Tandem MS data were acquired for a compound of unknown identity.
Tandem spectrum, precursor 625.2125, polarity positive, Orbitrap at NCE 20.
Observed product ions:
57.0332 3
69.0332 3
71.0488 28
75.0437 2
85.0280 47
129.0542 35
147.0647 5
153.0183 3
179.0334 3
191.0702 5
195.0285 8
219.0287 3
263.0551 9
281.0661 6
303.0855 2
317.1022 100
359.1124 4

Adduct [M+H]+ -> M = 625.2125 - 1.0073 = 624.2052 Da
457 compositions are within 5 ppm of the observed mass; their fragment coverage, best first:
C23H29FN10O10 0.0 ppm, 100%
C29H35F3N4O4S2 +0.1 ppm, 100%
C31H33FN4O7S -0.3 ppm, 100%
C29H36O15 -0.3 ppm, 100%
Equal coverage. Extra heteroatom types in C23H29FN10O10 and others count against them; C29H36O15 stands (-0.3 ppm, RDBE 12).
Product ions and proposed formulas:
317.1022 C17H17O6+, loss of C12H20O9
263.0551 C13H11O6+, loss of C16H26O9
129.0542 C6H9O3+, loss of C23H28O12
85.0280 C4H5O2+, loss of C25H32O13
71.0488 C4H7O+, loss of C25H30O14
What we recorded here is Hesperidin methylchalcone, with formula C29H36O15 and SMILES COc1ccc(C=CC(=O)c2c(O)cc(OC3OC(COC4OC(C)C(O)C(O)C4O)C(O)C(O)C3O)cc2OC)cc1O.
Structural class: Flavonoids / Flavonoid glycosides
